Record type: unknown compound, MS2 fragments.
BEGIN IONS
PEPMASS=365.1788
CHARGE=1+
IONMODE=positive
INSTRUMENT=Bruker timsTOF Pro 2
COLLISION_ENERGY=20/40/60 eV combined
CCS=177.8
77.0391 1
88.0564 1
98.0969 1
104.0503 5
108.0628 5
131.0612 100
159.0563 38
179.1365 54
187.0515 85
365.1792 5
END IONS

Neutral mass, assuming [M+H]+: 365.1788 - 1.0073 = 364.1715 Da.
65 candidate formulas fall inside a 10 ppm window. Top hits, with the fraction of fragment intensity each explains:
C11H22F2N10S -0.7 ppm, 100%
C18H22F2N4O2 +1.2 ppm, 100%
C13H20N10O3 -1.3 ppm, 100%
C18H22F2N4O2 and C13H20N10O3 explain the fragments about equally well. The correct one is C18H22F2N4O2 (+1.2 ppm, RDBE 9).
Breaking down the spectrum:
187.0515 C10H7N2O2+, loss of C8H16F2N2
179.1365 C8H17F2N2+, loss of C10H6N2O2
131.0612 C5H8FN2O+, loss of C13H15FN2O
108.0628 C4H8F2N+, loss of C14H15N3O2
Fragment-to-structure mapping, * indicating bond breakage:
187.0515 *C(=O)Cn1c(=O)cnc2ccccc21
179.1365 *N1CCN(CC(F)F)C(CC)C1
108.0628 *CCN(*)CC(F)F
Output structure CCC1CN(C(=O)Cn2c(=O)cnc3ccccc32)CCN1CC(F)F, formula C18H22F2N4O2.
